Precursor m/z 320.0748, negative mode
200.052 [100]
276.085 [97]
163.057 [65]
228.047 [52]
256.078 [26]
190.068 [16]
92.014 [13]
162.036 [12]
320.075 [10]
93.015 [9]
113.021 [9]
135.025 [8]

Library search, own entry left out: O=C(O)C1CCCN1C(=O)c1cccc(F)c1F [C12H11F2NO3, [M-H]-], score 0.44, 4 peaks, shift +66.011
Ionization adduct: [M-H]-
Exact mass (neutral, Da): 321.0813
Predicted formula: C16H13F2NO4
Key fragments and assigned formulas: 276.085 C15H12F2NO2-, 256.078 C15H11FNO2-, 190.068 C11H9FNO-
Identify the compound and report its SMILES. O=C(O)c1coc(C(=O)NC2(c3ccc(F)cc3F)CCC2)c1
Instrument: Bruker timsTOF Pro 2
CE: 20/40/60 eV combined
Collision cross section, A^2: 184.0
